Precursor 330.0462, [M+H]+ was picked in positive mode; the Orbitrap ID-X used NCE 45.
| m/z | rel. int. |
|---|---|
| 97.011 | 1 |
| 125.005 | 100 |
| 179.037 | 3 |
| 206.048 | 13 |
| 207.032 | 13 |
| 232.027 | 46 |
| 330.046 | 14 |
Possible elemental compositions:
C16H12ClN3OS (-0.1 ppm), C11H9F2N5O3S (-1.5 ppm), C13H10ClF2N3O3 (+3.2 ppm), C7H12ClF4N3O5 (-3.8 ppm); 40 CHNOPSFCl formulas within 5 ppm
Formula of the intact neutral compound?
C16H12ClN3OS
Best-matching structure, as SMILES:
n1cc(NC(=O)c2sccc2C)cnc1-c1ccc(Cl)cc1
Compound:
N-[2-(4-chlorophenyl)pyrimidin-5-yl]-3-methylthiophene-2-carboxamide
